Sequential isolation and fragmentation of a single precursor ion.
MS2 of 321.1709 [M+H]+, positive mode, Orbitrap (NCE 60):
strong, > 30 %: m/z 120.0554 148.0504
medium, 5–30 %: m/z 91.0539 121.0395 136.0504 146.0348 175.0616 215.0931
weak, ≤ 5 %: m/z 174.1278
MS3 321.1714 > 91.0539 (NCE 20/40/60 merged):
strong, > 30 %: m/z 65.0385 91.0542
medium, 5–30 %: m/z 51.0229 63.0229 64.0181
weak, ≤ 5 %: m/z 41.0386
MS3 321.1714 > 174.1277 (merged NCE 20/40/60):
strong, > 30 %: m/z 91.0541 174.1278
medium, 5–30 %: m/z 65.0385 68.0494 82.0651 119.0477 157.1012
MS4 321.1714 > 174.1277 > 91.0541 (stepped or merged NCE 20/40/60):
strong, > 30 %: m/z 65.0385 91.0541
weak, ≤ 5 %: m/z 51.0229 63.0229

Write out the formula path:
C19H21N4O+ -(C12H14N4O)-> C7H7+
C19H21N4O+ -(C7H5N3O)-> C12H16N+ -(C5H9N)-> C7H7+
FORMULA: C19H20N4O
SMILES: CC1CN(C(=O)c2cnc3nc[nH]c3c2)CCC1c1ccccc1
NAME: 1-{3H-imidazo[4,5-b]pyridine-6-carbonyl}-3-methyl-4-phenylpiperidine
